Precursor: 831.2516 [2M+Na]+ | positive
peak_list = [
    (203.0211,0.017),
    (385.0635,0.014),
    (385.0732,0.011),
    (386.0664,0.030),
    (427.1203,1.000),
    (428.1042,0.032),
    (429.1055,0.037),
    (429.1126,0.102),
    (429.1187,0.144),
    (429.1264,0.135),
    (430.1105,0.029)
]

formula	C21H22ClFN2O3
instrument	Bruker timsTOF Pro 2
collision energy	60 eV
ccs	272.6
